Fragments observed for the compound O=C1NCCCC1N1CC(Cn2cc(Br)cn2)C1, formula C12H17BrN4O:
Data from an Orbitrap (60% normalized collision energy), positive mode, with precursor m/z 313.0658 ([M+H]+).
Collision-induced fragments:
[198.9864,11]
[158.9549,5]
[127.0862,19]
[119.0600,5]
[99.0913,43]
[82.0647,28]
[70.0648,100]
[68.0491,8]
